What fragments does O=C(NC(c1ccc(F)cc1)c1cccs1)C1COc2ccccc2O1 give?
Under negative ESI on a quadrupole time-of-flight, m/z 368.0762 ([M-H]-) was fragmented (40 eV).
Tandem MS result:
(82.996; 2)
(93.034; 4)
(93.037; 3)
(108.022; 7)
(109.030; 100)
(121.030; 7)
(135.046; 2)
